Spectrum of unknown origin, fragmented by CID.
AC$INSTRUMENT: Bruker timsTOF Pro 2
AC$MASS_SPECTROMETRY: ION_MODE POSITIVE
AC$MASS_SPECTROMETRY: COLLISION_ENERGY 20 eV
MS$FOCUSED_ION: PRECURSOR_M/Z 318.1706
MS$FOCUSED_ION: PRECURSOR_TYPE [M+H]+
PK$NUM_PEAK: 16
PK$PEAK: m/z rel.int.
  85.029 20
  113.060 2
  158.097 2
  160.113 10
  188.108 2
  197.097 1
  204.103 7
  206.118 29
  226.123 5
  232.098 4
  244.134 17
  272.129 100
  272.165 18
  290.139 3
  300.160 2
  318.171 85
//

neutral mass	317.1627
fragments	272.165 C17H22NO2+, 272.129 C16H18NO3+, 244.134 C15H18NO2+, 206.118 C12H16NO2+, 85.029 C4H5O2+
neutral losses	CH2O2 (formic acid (or H2O + CO)) to 272.165, C2H6O (ethanol) to 272.129, C3H6O2 (C3H6O2 (methyl acetate or propionic acid)) to 244.134
formula	C18H23NO4
smiles	CCOC1CC1C(=O)N1CCC(C(=O)O)(c2ccccc2)CC1
